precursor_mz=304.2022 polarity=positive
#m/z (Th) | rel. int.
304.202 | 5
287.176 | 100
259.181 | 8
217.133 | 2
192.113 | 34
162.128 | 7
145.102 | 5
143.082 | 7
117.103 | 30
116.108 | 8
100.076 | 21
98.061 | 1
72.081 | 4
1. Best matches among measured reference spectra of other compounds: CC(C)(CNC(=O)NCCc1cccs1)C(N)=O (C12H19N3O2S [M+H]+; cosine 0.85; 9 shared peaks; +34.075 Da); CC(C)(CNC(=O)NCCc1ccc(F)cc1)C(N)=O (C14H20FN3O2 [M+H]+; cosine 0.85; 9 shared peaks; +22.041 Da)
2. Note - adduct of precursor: [M+H]+
3. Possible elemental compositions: C17H25N3O2 (+0.8 ppm), C15H30NO3P (-4.6 ppm), C12H25F4N3O (+5.1 ppm), C16H30ClNO2 (-5.2 ppm), C10H22FN9O (+5.9 ppm); 10 CHNOPSFCl formulas within 10 ppm
4. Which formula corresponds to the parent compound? C17H25N3O2
5. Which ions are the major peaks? 287.176 C17H23N2O2+, 259.181 C16H23N2O+, 192.113 C10H14N3O+, 117.103 C5H13N2O+, 100.076 C5H10NO+
6. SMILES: CC1(CNC(=O)NCC(C)(C)C(N)=O)Cc2ccccc2C1
7. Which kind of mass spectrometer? Bruker timsTOF Pro 2
8. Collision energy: 20 eV
9. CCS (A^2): 171.9
